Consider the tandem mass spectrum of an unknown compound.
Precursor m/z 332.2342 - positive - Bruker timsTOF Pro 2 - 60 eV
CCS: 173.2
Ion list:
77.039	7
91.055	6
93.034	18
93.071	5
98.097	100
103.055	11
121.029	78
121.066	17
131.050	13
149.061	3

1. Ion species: [M+H]+
2. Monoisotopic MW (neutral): 331.2260
3. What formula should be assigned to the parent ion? C19H30N3O2+
4. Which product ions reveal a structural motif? 77.039 = phenyl
5. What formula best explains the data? C19H29N3O2
6. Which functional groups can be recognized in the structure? amide; secondary amine; tertiary amine; benzene ring; piperidine; piperazine
7. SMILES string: CCOc1ccccc1C(=O)N1CCN(CC2CCNCC2)CC1
